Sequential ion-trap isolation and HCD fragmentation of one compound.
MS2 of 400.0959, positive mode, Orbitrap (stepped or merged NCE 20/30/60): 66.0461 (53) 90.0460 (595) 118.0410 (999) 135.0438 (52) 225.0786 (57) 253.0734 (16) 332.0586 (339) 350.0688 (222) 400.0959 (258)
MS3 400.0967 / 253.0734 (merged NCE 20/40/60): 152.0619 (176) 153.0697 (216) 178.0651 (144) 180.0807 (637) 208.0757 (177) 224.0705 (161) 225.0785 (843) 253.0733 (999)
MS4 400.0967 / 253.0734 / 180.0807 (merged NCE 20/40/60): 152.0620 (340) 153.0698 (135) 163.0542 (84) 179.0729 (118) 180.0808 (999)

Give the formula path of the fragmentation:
C19H18N3O5S+, minus C4H7N2O2S gives C15H11NO3+
Adduct	[M+H]+
Formula	C19H17N3O5S
Smiles	CS(=O)(=O)c1cc(NC(=O)c2ccc(Cn3cccn3)cc2)cc(C(=O)O)c1
